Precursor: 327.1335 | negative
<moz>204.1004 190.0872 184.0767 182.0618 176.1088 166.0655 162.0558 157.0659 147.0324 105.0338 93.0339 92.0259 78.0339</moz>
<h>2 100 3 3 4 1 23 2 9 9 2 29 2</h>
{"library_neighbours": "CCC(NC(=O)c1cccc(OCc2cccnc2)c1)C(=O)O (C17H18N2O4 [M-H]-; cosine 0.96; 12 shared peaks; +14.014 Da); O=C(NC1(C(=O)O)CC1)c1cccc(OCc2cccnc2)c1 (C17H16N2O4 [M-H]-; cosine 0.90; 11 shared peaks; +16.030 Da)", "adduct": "[M-H]-", "candidate_formulas": "C18H20N2O4 (-4.7 ppm), C12H26Cl2N4O2 (-7.6 ppm), C15H21FN2O5 (-8.1 ppm), C22H17FN2 (+9.8 ppm); 50 CHNOPSFCl formulas within 10 ppm", "formula": "C18H20N2O4", "groups": "carboxylic acid; amide; benzene ring; pyridine", "smiles": "CCCC(NC(=O)c1cccc(OCc2cccnc2)c1)C(=O)O", "name": "2-({3-[(pyridin-3-yl)methoxy]phenyl}formamido)pentanoic acid", "instrument": "Bruker timsTOF Pro 2", "collision_energy": "40 eV", "ccs": "180.6"}
